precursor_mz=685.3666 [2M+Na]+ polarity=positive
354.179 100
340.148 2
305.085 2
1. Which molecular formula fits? C18H25N3O3
2. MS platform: Bruker timsTOF Pro 2
3. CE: 40 eV
4. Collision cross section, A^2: 251.6
